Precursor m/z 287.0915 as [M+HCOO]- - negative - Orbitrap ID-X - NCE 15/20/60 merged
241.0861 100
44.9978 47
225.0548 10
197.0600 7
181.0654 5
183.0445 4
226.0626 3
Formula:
C15H14O3
Class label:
Phenylpropanoids and polyketides / Stilbenes
NP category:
Shikimates and Phenylpropanoids > Stilbenoids > Monomeric stilbenes
Proposed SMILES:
COc1cc(O)cc(C=Cc2cccc(O)c2)c1
Chemical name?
Thunalbene
